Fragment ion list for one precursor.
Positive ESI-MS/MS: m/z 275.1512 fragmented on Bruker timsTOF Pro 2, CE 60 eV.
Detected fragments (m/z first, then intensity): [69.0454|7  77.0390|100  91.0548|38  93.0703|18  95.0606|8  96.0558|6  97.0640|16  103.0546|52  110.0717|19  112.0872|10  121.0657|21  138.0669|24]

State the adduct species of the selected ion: [M+H]+. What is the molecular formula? C14H18N4O2. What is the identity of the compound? 3-(1,5-dimethyl-1H-pyrazol-3-yl)-1-[2-(4-hydroxyphenyl)ethyl]urea. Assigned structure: c1(C)cc(NC(=O)NCCc2ccc(O)cc2)nn1C.
